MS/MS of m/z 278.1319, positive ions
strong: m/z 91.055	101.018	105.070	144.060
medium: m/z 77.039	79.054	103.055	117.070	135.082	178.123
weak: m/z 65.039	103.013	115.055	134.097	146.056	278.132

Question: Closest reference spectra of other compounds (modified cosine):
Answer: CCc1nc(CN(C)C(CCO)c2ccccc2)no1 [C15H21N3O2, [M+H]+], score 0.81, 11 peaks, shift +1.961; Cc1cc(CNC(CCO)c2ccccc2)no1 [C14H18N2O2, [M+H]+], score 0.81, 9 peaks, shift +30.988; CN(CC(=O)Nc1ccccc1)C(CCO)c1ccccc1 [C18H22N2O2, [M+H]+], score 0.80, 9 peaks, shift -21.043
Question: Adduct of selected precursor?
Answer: [M+H]+
Question: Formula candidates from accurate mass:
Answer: C14H19N3OS (-0.9 ppm), C7H16FN9S (+4.6 ppm), C12H24NO2PS (-6.9 ppm), C10H19N3O6 (-10.0 ppm); 19 CHNOPSFCl formulas within 10 ppm
Question: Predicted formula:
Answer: C14H19N3OS
Question: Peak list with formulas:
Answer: 178.123 C11H16NO+, 144.060 C5H10N3S+, 105.070 C8H9+, 101.018 C3H5N2S+, 91.055 C7H7+
Question: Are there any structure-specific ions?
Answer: 91.055 = benzyl/tropylium, 77.039 = phenyl
Question: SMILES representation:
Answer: Cc1nnc(CN(C)C(CCO)c2ccccc2)s1
Question: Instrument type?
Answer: Bruker timsTOF Pro 2
Question: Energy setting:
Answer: 20/40/60 eV combined
Question: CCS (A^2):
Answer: 162.3
